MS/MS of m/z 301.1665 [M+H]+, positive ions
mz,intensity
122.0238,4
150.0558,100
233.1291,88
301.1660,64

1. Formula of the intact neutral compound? C16H20N4O2
2. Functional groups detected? amide, pyridine, piperidine, imidazole
3. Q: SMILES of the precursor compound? CCOc1ccc(C(=O)N2CCCC(n3ccnc3)C2)cn1
4. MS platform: Bruker timsTOF Pro 2
5. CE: 20 eV
6. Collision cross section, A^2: 177.0
